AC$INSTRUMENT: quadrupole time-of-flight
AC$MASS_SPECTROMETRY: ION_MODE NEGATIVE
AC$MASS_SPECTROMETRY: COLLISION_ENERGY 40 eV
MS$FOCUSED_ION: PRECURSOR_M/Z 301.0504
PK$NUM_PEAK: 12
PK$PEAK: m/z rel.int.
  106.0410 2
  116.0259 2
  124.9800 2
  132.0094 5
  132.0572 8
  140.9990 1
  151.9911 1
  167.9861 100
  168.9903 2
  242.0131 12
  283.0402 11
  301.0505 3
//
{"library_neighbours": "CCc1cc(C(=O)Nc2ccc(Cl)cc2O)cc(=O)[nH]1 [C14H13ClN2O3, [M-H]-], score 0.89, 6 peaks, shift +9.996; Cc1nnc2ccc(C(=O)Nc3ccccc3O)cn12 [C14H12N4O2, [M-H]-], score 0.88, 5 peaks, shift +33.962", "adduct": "[M-H]-", "candidate_formulas": "C14H11ClN4O2 (+2.1 ppm), C14H10F4O3 (+3.5 ppm), C9H17ClFN2O4P (-7.2 ppm); 71 CHNOPSFCl formulas within 10 ppm", "formula": "C14H11ClN4O2", "precursor_ion": "C14H10ClN4O2-", "fragments": "283.0402 C14H8ClN4O-; 167.9861 C7H3ClNO2-; 132.0572 C7H6N3-; 132.0094 C7H2NO2-", "smiles": "Cc1[nH]nc2ncc(C(=O)Nc3cccc(Cl)c3O)cc12"}
